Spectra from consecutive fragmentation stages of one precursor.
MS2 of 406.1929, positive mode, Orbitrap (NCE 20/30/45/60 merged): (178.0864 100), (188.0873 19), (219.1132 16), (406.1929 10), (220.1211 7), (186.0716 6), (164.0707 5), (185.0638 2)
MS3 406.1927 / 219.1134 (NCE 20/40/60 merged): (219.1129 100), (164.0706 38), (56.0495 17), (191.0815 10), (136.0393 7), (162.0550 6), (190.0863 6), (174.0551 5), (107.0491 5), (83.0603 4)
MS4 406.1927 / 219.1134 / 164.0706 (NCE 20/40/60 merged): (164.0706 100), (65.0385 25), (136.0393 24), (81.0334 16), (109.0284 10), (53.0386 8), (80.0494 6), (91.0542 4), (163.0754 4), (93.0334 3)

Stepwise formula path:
C24H25FN3O2+, minus C12H10FN gives C12H15N2O2+, minus C3H5N gives C9H10NO2+
1. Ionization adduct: [M+H]+
2. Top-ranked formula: C24H24FN3O2
3. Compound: Adoprazine
4. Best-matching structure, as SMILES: C1CN(Cc2cncc(-c3ccc(F)cc3)c2)CCN1c1cccc2c1OCCO2
